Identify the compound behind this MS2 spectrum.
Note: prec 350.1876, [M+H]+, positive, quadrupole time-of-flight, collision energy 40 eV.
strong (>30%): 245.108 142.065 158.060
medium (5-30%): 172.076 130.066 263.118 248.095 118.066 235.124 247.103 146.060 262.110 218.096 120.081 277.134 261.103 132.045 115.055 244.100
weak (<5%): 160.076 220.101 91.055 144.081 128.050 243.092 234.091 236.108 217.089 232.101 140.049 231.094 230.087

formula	C21H23N3O2
smiles	c1ccc(CN(C)C(C)=O)cc1NCc1cc2ccccc2nc1OC
